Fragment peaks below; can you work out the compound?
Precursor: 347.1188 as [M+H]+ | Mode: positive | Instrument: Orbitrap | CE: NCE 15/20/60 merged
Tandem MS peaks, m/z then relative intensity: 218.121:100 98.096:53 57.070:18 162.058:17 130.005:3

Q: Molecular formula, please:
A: C15H23ClN2O3S
Q: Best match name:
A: 3-chloro-4-{[1-(2-methylpropanesulfonyl)piperidin-4-yl]methoxy}pyridine
Q: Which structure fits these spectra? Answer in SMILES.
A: CC(C)CS(=O)(=O)N1CCC(COc2ccncc2Cl)CC1
